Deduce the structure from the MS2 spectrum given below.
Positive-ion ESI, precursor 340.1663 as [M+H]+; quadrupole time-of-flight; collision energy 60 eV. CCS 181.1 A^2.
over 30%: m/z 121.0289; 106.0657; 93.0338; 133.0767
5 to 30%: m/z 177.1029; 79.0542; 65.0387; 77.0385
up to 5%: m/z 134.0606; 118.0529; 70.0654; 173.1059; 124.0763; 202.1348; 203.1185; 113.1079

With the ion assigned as [M+H]+, the free molecule has mass 340.1663 - 1.0073 = 339.1590.
Candidate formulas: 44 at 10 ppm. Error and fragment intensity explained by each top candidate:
C16H22FN3O4 -1.2 ppm, 100%
C19H21N3O3 +2.2 ppm, 100%
C13H22N7O2P +5.2 ppm, 100%
Tie-break: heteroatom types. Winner C19H21N3O3 (+2.2 ppm, RDBE 11); runner-up C16H22FN3O4 needs more element kinds.
Proposed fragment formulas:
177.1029 C10H13N2O+, loss of C9H9NO2
133.0767 C8H9N2+, loss of C11H13NO3
121.0289 C7H5O2+, loss of C12H17N3O
106.0657 C7H8N+, loss of C12H14N2O3
93.0338 C6H5O+, loss of C13H17N3O2
Substructures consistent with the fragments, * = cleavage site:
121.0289 *C(=O)c1ccc(O)cc1
106.0657 *c1cc(CC)ccn1
93.0338 *c1ccc(O)cc1
Assigned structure CCc1ccnc(C(=O)N2CCN(C(=O)c3ccc(O)cc3)CC2)c1; molecular formula C19H21N3O3.
